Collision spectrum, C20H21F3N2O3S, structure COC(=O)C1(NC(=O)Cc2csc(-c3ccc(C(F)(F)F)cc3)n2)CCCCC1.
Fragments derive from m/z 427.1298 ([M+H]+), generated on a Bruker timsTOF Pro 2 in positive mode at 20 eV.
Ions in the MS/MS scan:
over 30%	367.1091 [C18H18F3N2OS+] / 427.1300 [C20H22F3N2O3S+]
5 to 30%	98.0966 [C6H12N+] / 369.1063 [C20H18FN2O2S+] / 395.1032 [C19H18F3N2O2S+]
up to 5%	158.1181 [C8H16NO2+] / 269.0359
Ion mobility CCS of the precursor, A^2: 199.4
